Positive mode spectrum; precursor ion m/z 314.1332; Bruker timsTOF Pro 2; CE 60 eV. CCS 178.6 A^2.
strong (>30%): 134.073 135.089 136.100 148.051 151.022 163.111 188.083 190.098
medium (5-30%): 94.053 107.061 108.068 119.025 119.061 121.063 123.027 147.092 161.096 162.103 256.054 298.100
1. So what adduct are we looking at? [M+H]+
2. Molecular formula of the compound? C17H19N3OS
3. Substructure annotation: amide; aniline nitrogen; thioether; benzene ring; pyridine; pyrrolidine
4. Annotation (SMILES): CSc1ccccc1C(=O)Nc1ccc(N2CCCC2)nc1
